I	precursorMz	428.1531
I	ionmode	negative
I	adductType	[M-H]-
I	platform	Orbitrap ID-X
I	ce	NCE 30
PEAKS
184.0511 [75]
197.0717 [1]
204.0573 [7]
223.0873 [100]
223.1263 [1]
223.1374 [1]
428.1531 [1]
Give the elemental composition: C24H20FN5O2
Annotate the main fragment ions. 223.0873 C14H11N2O-, 204.0573 C10H7FN3O-, 184.0511 C10H6N3O-
What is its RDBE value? 17
Any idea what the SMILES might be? CC(NC(=O)c1cn[nH]c1-c1ccccc1F)c1ccc(NC(=O)c2ccncc2)cc1
